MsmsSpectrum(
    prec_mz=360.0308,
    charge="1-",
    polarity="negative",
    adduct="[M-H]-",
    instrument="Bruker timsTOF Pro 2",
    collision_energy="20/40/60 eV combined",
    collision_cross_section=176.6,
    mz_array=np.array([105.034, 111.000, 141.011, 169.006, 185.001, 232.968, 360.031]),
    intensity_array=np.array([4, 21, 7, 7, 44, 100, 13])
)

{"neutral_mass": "361.0387", "precursor_ion": "C14H15ClNO6S-", "fragments": "232.968 C8H6ClO4S-; 169.006 C8H6ClO2-; 141.011 C7H6ClO-; 111.000 C6H4Cl-; 105.034 C7H5O-", "formula": "C14H16ClNO6S", "rdbe": "7", "groups": "carboxylic acid; ester; methoxy; sulfonamide; benzene ring; pyrrolidine; aryl chloride", "smiles": "COC(=O)c1ccc(S(=O)(=O)N2CCCC2(C)C(=O)O)cc1Cl"}
